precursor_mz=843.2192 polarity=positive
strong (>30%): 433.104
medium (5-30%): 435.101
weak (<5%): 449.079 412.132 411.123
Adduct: [2M+Na]+
Formula: C21H19ClN4O3
Fragments: 433.104 C21H19ClN4NaO3+
Instrument: Bruker timsTOF Pro 2
Collision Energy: 40 eV
Ccs: 262.8
